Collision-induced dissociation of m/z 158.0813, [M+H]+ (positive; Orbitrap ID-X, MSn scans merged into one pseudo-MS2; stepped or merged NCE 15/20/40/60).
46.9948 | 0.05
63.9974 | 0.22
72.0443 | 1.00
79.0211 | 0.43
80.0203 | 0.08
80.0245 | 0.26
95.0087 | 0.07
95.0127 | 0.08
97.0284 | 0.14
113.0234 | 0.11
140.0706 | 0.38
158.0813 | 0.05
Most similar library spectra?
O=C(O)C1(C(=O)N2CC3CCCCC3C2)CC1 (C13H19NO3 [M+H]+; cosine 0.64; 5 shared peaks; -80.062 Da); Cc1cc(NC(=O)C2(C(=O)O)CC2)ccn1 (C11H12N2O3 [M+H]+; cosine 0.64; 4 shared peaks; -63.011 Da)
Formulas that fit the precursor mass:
C7H11NO3 (+0.8 ppm)
Formula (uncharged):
C7H11NO3
Ion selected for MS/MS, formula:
C7H12NO3+
Annotate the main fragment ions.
140.0706 C7H10NO2+, 113.0234 C5H5O3+, 97.0284 C5H5O2+, 95.0127 C5H3O2+, 72.0443 C3H6NO+
Identify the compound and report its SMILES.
CN(C)C(=O)C1(C(=O)O)CC1
What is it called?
1-(dimethylcarbamoyl)cyclopropane-1-carboxylic acid
